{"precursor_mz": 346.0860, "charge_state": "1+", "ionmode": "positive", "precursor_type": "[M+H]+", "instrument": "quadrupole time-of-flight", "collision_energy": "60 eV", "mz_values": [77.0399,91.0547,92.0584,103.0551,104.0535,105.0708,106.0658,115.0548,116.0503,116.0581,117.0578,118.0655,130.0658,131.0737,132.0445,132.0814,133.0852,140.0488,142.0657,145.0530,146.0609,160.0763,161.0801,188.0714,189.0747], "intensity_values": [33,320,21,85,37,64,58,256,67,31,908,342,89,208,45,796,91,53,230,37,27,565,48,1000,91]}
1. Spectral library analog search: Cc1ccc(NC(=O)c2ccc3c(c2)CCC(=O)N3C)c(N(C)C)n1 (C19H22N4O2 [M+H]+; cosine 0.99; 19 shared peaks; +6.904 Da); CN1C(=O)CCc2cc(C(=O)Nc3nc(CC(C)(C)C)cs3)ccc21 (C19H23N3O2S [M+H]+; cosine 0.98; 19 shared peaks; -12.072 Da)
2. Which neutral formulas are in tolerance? C16H15N3O4S (+1.1 ppm), C17H11N7S (-2.7 ppm), C12H14F2N5O3P (-4.4 ppm), C13H19N3O4S2 (-8.6 ppm), C12H11N9O2S (+8.9 ppm); 90 CHNOPSFCl formulas within 10 ppm
3. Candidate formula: C16H15N3O4S
4. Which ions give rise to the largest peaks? 188.0714 C11H10NO2+; 160.0763 C10H10NO+; 132.0814 C9H10N+; 118.0655 C8H8N+; 117.0578 C8H7N+
5. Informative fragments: 91.0547 = benzyl/tropylium
6. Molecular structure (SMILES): CN1C(=O)CCc2cc(C(=O)NCc3nc(C(=O)O)cs3)ccc21
